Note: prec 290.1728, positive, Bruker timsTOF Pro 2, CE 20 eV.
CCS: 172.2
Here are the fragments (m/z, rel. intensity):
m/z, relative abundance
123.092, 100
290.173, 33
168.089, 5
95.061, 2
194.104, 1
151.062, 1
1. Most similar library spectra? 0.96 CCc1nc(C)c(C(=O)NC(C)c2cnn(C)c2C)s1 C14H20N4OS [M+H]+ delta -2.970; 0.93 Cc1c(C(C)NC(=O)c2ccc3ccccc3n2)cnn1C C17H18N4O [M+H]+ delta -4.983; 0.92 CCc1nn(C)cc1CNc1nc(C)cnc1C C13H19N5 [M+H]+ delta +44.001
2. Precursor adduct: [M+H]+
3. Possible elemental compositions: C13H19N7O (+1.4 ppm), C12H23F4NO2 (-3.3 ppm), C18H21F2N (+4.6 ppm), C7H21F2N7O3 (-6.5 ppm), C15H28ClNS (+8.4 ppm); 14 CHNOPSFCl formulas within 10 ppm
4. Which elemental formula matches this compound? C13H19N7O
5. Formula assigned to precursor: C13H20N7O+
6. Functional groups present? amide; imidazole
7. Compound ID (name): N-[1-(1-ethyl-1H-imidazol-2-yl)ethyl]-4H,5H,6H,7H-[1,2,4]triazolo[1,5-a]pyrimidine-2-carboxamide
8. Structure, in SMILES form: CCn1ccnc1C(C)NC(=O)c1nc2n(n1)CCCN2
